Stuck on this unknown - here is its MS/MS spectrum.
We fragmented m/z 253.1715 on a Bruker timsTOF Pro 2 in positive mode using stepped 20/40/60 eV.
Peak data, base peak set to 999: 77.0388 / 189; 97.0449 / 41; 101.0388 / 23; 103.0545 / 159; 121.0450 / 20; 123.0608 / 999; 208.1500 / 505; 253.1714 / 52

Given [M+H]+, one obtains M = 253.1715 - 1.0073 = 252.1642 Da.
How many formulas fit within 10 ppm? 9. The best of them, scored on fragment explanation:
C14H21FN2O +1.7 ppm, 99%
C17H20N2 +6.2 ppm, 19%
C14H24N2S -7.1 ppm, 18%
C7H18F2N8 +7.8 ppm, 62%
Note: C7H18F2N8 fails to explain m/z 208.1500, but C14H21FN2O accounts for it as C13H19FN+.
Top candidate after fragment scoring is C14H21FN2O at +1.7 ppm with RDBE 5.
Fragment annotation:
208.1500 C13H19FN+, loss of formamide (or NH3 + CO) (CH3NO)
123.0608 C8H8F+, loss of C6H14N2O
103.0545 C8H7+, loss of C6H15FN2O
97.0449 C6H6F+, loss of C8H16N2O
77.0388 C6H5+, loss of C8H17FN2O; phenyl
Record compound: 2-{[(5-fluoro-2-methylphenyl)methyl]amino}-3,3-dimethylbutanamide [C14H21FN2O] C(N)(=O)C(NCc1cc(F)ccc1C)C(C)(C)C
